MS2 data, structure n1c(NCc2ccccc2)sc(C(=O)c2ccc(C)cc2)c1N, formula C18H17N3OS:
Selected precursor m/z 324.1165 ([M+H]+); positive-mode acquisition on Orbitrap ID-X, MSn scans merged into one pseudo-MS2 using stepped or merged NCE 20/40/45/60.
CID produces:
strong (>30%): 65.038 91.054 119.049 232.054 324.116
medium (5-30%): 109.065 119.060 161.071 190.032
weak (<5%): 41.039 51.023 63.023 135.026 177.048 205.043 233.062
